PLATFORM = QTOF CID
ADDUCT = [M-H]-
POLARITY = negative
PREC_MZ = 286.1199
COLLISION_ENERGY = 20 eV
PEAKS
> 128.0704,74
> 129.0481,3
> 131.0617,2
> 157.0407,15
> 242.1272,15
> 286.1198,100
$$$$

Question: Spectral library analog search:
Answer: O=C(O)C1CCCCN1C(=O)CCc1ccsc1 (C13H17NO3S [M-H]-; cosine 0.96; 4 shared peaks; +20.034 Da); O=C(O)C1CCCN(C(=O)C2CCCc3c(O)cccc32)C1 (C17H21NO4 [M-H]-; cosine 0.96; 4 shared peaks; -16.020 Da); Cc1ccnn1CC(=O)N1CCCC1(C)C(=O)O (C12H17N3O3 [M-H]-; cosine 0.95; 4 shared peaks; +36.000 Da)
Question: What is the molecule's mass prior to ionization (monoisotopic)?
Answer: 287.1270
Question: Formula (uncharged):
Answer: C15H17N3O3
Question: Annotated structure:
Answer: O=C(O)C1CCN(C(=O)Cn2cnc3ccccc32)CC1
Question: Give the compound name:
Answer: 1-[2-(1H-1,3-benzodiazol-1-yl)acetyl]piperidine-4-carboxylic acid
